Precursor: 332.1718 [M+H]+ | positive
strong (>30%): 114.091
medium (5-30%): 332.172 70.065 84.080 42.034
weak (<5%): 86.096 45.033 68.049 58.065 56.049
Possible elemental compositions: C16H21N5O3 (+0.3 ppm), C13H25ClF3N3O (+2.1 ppm), C15H25NO7 (+4.3 ppm), C13H27F2NO4S (+4.9 ppm); 19 CHNOPSFCl formulas within 5 ppm. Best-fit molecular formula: C16H21N5O3. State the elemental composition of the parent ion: C16H22N5O3+. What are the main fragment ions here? 114.091 C6H12NO+; 84.080 C5H10N+; 70.065 C4H8N+; 42.034 C2H4N+. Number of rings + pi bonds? 9. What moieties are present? amide, tertiary amine, morpholine, pyrazole. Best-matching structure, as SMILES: O=C(Nc1cnn(CCN2CCOCC2)c1)c1cc(C2CC2)on1. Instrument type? Orbitrap ID-X. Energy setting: NCE 20/30/60 merged.
